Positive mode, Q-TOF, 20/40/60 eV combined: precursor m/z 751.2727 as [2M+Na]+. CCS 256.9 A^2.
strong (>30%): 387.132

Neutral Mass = 364.1423
Formula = C21H20N2O4
Fragments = 387.132 C21H20N2NaO4+
Rdbe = 13
